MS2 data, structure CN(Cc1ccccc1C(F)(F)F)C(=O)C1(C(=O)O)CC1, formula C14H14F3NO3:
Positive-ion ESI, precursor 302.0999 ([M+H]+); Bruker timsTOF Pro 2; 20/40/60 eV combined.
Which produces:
159.042; 100 [C8H6F3+] / 109.045; 27 [C7H6F+] / 113.024; 7 [C5H5O3+] / 126.055; 6 [C6H8NO2+] / 150.072; 4 [C9H9FN+] / 95.013; 4 / 284.090; 3 [C14H13F3NO2+] / 302.100; 3 [C14H15F3NO3+]
Collision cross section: 158.9
